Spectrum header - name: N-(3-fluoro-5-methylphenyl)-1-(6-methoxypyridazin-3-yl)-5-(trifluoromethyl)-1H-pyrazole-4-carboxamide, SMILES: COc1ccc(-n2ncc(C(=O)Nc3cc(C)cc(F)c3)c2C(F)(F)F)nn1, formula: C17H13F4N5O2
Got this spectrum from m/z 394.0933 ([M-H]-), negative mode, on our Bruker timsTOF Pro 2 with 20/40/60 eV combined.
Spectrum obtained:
269.0284 <7> 243.0503 <100> 239.0194 <36> 226.0221 <6> 216.0391 <33> 209.0301 <6> 201.0144 <11> 200.0326 <8> 186.0286 <7> 173.0467 <18> 173.0073 <22> 158.0242 <29> 109.0279 <15> 81.0208 <17>
